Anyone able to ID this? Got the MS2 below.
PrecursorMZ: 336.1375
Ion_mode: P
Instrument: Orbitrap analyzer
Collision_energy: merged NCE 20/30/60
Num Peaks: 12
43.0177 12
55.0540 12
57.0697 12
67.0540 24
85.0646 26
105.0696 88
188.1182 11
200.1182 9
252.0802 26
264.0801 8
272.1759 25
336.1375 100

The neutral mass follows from [M+H]+ as 336.1375 - 1.0073 = 335.1302 Da.
31 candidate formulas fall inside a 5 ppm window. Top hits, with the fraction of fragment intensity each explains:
C16H21N3O3S -0.4 ppm, 100%
C14H15F2N7O -1.2 ppm, 90%
C16H18F5NO -1.9 ppm, 86%
C10H22N7O2PS +2.7 ppm, 90%
C9H18FN9O2S +4.2 ppm, 90%
Taking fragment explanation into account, C16H21N3O3S ranks highest (-0.4 ppm; RDBE 8).
Formulas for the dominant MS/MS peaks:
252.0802 C11H14N3O2S+, loss of C5H8O
105.0696 C8H9+, loss of C8H13N3O3S
85.0646 C5H9O+, loss of C11H13N3O2S
67.0540 C5H7+, loss of C11H15N3O3S
43.0177 C2H3O+, loss of C14H19N3O2S
Interpreted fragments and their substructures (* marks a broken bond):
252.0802 *n1cc(NS(=O)(=O)Cc2cccc(C)c2)cn1
105.0696 *Cc1cccc(C)c1
85.0646 *C1CCOCC1
Solution: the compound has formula C16H21N3O3S and SMILES Cc1cccc(CS(=O)(=O)Nc2cnn(C3CCOCC3)c2)c1.
